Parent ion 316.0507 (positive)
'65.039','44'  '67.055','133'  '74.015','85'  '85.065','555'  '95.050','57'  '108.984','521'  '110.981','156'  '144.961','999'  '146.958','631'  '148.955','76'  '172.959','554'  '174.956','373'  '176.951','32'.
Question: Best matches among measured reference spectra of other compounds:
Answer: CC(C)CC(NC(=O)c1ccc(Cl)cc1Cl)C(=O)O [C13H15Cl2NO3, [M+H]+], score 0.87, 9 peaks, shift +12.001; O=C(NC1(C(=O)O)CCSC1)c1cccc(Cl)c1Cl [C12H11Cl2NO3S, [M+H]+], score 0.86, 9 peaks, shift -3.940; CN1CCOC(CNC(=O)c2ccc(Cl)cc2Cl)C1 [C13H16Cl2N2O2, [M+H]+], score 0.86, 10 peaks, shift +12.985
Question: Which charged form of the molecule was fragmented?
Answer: [M+H]+
Question: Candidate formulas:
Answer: C14H15Cl2NO3 (+1.7 ppm), C11H3F2N9O (+1.8 ppm), C11H11FN3O5P (+4.4 ppm), C8H10ClN9OS (+5.3 ppm); 70 CHNOPSFCl formulas within 10 ppm
Question: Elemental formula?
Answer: C14H15Cl2NO3
Question: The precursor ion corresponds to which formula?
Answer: C14H16Cl2NO3+
Question: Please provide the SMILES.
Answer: Clc1cccc(C(=O)NC(CC(=O)OC)C2CC2)c1Cl
Question: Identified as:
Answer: methyl 3-cyclopropyl-3-[(2,3-dichlorophenyl)formamido]propanoate
Question: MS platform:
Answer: Bruker timsTOF Pro 2
Question: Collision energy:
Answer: 60 eV
Question: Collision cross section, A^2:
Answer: 166.1
